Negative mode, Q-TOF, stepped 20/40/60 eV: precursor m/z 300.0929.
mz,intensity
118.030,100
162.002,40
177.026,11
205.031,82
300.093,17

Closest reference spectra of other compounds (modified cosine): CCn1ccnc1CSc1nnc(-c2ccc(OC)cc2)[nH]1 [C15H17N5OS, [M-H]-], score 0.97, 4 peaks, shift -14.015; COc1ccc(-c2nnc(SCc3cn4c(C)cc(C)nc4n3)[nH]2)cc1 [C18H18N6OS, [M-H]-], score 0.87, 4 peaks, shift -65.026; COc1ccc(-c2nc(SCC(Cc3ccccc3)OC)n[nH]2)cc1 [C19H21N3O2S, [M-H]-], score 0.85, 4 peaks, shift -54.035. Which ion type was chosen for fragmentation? [M-H]-. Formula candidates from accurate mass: C10H18ClF2N3O3 (-1.0 ppm), C14H15N5OS (+1.5 ppm), C9H19NO10 (-2.4 ppm), C11H13F6N3 (-4.0 ppm); 36 CHNOPSFCl formulas within 10 ppm. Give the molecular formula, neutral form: C14H15N5OS. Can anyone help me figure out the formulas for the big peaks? 205.031 C9H7N3OS-; 177.026 C7H5N4S-. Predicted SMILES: COc1ccc(-c2nnc(SCc3nccn3C)[nH]2)cc1. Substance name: 3-(4-methoxyphenyl)-5-{[(1-methyl-1H-imidazol-2-yl)methyl]sulfanyl}-4H-1,2,4-triazole.
